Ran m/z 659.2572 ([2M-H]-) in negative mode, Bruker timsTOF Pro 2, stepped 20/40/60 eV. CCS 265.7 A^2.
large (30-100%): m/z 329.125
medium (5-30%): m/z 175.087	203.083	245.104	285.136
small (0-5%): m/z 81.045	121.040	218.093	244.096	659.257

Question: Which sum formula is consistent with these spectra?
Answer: C16H18N4O4
Question: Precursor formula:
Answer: C32H35N8O8-
Question: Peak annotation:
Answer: 329.125 C16H17N4O4-, 285.136 C15H17N4O2-, 245.104 C12H13N4O2-, 203.083 C11H11N2O2-, 175.087 C10H11N2O-
Question: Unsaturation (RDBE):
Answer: 10
Question: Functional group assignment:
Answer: carboxylic acid; amide; pyridine
Question: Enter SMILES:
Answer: CC(C)C(NC(=O)c1cncc(C(=O)O)c1)c1nc(C2CC2)no1
